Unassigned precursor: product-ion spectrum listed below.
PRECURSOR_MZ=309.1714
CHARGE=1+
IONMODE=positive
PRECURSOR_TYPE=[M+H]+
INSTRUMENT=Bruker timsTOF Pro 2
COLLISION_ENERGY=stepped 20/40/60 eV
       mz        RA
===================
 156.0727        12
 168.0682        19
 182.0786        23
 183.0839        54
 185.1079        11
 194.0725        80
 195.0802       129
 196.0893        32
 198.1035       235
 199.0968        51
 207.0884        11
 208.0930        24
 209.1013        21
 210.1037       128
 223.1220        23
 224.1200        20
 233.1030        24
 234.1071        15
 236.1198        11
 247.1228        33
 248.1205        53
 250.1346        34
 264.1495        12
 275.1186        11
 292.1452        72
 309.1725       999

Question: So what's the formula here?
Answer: C18H20N4O
Question: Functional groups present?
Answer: amide; aniline nitrogen; nitrile; benzene ring; pyridine; pyrrolidine
Question: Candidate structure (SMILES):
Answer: Cc1cc(C)c2ncc(C#N)c(N3CCC(CC(N)=O)C3)c2c1
